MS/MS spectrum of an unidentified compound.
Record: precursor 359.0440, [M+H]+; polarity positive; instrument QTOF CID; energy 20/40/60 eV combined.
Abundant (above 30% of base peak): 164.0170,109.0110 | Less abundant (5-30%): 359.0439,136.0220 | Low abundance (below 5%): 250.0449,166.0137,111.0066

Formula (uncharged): C16H11FN4OS2. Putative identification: 3-(2-fluorophenyl)-5-({[2-(thiophen-2-yl)-1,3-oxazol-4-yl]methyl}sulfanyl)-4H-1,2,4-triazole. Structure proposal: Fc1ccccc1-c1nnc(SCc2coc(-c3cccs3)n2)[nH]1.
